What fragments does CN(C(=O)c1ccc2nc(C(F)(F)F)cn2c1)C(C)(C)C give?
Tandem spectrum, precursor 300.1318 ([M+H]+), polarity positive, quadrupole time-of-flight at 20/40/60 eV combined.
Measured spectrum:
300.1324 (100.0) C14H17F3N3O+
244.0698 (77.3) C10H9F3N3O+
224.0637 (61.0) C10H8F2N3O+
215.0429 (4.5) C9H6F3N2O+
195.0370 (9.5) C9H5F2N2O+
193.0213 (2.2) C9H3F2N2O+
187.0480 (5.2) C8H6F3N2+
185.0328 (11.7) C8H4F3N2+
167.0422 (48.1)
166.0333 (7.1) C8H4F2N2+
165.0263 (10.5) C8H3F2N2+
140.0310 (4.6)
103.0294 (3.9)
80.0495 (2.5) C5H6N+
78.0339 (2.5) C5H4N+
75.0040 (2.3)
